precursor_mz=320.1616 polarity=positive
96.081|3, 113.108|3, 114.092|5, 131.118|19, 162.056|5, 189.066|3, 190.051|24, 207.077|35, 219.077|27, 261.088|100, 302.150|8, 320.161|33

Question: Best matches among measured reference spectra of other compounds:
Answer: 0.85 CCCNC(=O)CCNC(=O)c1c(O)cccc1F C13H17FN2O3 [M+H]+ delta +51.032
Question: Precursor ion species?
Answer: [M+H]+
Question: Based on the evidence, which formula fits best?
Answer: C16H21N3O4
Question: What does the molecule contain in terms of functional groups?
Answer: amide; furan
Question: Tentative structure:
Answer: Cc1oc(-c2ccco2)nc1CC(=O)NCCC(=O)NCCC
Question: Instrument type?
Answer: Bruker timsTOF Pro 2
Question: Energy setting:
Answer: 20 eV
Question: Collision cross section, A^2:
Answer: 173.3
